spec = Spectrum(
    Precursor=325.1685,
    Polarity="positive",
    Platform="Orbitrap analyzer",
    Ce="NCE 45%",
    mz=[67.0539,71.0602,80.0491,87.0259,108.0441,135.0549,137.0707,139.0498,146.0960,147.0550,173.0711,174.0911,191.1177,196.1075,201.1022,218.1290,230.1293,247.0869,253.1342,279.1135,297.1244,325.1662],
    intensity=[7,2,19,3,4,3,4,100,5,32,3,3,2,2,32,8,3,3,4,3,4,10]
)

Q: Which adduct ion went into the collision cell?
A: [M+H]+
Q: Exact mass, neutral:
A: 324.1620
Q: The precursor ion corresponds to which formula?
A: C15H25N4O2S+
Q: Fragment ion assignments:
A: 218.1290 C12H16N3O+, 147.0550 C8H7N2O+, 139.0498 C6H7N2O2+, 80.0491 C5H6N+, 67.0539 C5H7+
Q: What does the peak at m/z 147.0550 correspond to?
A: C8H7N2O+
Q: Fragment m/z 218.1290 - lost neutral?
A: C3H9NOS
Q: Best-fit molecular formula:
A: C15H24N4O2S
Q: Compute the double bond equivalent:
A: 6
Q: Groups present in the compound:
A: amide, methoxy, tertiary amine, thioether, pyrazole
Q: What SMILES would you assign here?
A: COc1nn(C)cc1C(=O)N1CCCN(C2CCSC2)CC1
